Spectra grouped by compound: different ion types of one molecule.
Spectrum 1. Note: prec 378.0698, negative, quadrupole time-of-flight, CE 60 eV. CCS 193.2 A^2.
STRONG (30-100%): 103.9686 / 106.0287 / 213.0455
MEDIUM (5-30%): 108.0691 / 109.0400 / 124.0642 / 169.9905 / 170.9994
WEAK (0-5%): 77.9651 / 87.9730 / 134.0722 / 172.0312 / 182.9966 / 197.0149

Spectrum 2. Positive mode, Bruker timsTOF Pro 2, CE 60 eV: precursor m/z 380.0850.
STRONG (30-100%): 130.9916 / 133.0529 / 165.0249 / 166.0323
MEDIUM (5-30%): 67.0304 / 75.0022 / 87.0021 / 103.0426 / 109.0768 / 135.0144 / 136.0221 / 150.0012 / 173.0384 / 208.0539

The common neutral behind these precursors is 379.0771 from 378.0698 as [M-H]-, 379.0777 from 380.0850 as [M+H]+.
1. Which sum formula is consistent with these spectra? C15H17N5O3S2
2. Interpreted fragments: from the [M+H]+ precursor, 208.0539 C9H10N3OS+, 130.9916 C3H3N2O2S+, 109.0768 C6H9N2+, 87.0021 C2H3N2S+, 67.0304 C3H3N2+
3. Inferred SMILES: COc1cccc(-c2nsc(NS(=O)(=O)c3cn(C(C)C)cn3)n2)c1
